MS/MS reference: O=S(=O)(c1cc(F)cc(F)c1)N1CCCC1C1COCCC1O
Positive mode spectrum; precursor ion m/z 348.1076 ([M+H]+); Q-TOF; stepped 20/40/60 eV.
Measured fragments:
m/z 83.074 (I=37)
m/z 113.020 (I=516)
m/z 141.027 (I=83)
m/z 176.983 (I=275)
m/z 206.009 (I=36)
m/z 246.040 (I=1000)
m/z 300.087 (I=58)
m/z 330.097 (I=108)
